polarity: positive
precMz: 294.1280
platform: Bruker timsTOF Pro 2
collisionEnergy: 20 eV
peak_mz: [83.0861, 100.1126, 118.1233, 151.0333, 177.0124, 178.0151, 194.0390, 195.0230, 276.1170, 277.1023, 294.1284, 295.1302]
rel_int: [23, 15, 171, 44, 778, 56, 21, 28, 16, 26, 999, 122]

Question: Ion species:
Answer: [M+H]+
Question: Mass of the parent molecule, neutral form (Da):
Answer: 293.1198
Question: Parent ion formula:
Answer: C14H20N3O2S+
Question: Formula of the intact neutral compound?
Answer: C14H19N3O2S
Question: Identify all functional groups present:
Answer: amide, alcohol, aniline nitrogen, pyridine, thiophene
Question: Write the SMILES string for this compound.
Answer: c1ccnc2sc(C(=O)NC(CCO)C(C)C)c(N)c12
